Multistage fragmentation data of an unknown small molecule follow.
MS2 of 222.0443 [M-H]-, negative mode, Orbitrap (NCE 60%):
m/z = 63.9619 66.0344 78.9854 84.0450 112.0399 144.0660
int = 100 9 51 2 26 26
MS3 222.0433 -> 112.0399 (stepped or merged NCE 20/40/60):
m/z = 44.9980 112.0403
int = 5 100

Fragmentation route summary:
C7H12NO5S- -(C2H6O3S)-> C5H6NO2-
Formula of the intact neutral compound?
C7H13NO5S
Which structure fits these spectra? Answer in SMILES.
COC1CC(C(=O)O)N(S(C)(=O)=O)C1
Best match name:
rac-(2r,4s)-1-methanesulfonyl-4-methoxypyrrolidine-2-carboxylic acid
